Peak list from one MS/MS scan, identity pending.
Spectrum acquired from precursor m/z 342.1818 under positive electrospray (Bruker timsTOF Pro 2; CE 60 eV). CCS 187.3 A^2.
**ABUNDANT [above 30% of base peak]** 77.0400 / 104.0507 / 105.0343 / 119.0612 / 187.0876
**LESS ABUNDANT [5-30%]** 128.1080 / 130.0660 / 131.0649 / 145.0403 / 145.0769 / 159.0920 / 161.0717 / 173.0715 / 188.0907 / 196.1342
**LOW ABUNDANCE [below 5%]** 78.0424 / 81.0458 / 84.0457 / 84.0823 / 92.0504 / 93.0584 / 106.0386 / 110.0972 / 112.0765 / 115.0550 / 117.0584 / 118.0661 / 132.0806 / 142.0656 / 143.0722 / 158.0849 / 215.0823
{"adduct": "[M+H]+", "formula": "C19H23N3O3", "groups": "amide, benzene ring, morpholine", "smiles": "O=C(CCCc1nnc(-c2ccccc2)o1)N1CCOC2CCCC21"}
